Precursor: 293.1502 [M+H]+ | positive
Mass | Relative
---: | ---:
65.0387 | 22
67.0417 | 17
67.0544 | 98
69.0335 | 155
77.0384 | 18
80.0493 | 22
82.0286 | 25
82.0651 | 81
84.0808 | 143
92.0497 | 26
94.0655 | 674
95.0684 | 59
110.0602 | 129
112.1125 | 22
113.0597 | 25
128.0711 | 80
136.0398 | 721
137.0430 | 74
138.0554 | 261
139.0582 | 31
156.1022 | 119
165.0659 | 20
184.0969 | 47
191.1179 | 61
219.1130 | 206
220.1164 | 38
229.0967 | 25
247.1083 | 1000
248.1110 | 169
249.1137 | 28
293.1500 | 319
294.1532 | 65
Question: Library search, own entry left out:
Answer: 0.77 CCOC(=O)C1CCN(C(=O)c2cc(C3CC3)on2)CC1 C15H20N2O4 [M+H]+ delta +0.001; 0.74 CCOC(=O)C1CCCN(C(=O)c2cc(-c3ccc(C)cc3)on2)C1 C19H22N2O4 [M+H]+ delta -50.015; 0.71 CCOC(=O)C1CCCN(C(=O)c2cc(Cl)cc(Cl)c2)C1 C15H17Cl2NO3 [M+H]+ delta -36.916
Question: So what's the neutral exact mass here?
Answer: 292.1423
Question: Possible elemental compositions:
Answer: C15H20N2O4 (+2.1 ppm), C10H21ClN6O2 (+5.0 ppm), C9H21N6O3P (+5.6 ppm), C6H19F3N8S (+8.1 ppm); 23 CHNOPSFCl formulas within 10 ppm
Question: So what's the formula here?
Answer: C15H20N2O4
Question: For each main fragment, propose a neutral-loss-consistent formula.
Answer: 247.1083 C13H15N2O3+; 136.0398 C7H6NO2+; 94.0655 C6H8N+
Question: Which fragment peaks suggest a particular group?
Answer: 84.0808 = tetrahydropyridinium (piperidine type)
Question: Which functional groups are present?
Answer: ester, amide, piperidine
Question: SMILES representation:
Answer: CCOC(=O)C1CCCN(C(=O)c2cc(C3CC3)on2)C1
Question: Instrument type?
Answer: Bruker timsTOF Pro 2
Question: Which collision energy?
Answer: stepped 20/40/60 eV
Question: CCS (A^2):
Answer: 168.6
